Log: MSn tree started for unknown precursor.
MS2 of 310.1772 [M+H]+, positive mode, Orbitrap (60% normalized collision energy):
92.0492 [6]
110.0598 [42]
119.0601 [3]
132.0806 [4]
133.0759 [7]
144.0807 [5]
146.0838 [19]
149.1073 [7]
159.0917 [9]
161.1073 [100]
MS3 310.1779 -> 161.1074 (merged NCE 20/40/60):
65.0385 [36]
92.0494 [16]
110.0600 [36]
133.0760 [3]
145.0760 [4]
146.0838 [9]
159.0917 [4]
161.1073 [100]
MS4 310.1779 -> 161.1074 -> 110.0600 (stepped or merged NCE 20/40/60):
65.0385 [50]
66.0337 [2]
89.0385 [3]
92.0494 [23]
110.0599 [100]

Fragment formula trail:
C16H20N7+ -(C6H7N5)-> C10H13N2+
formula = C16H19N7
smiles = Cn1cnc2c(NCc3cccnc3N3CCCC3)ncnc21
